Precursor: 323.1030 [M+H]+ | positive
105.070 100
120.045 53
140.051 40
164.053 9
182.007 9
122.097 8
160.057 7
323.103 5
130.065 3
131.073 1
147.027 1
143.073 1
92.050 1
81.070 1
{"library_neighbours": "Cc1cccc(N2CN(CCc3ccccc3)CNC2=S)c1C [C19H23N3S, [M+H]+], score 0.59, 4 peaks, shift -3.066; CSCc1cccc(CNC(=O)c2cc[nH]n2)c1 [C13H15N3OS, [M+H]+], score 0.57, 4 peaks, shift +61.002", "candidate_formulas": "C10H16ClFN6O3 (+0.2 ppm), C16H16F2N2OS (+1.8 ppm), C14H21F2O2PS (-3.3 ppm); 31 CHNOPSFCl formulas within 5 ppm", "formula": "C16H16F2N2OS", "precursor_ion": "C16H17F2N2OS+", "class": "Benzene and substituted derivatives / N-phenylthioureas", "groups": "aniline nitrogen, benzene ring", "smiles": "FC(F)Oc1ccccc1NC(=S)NCCc1ccccc1", "instrument": "Orbitrap ID-X", "collision_energy": "NCE 30%"}
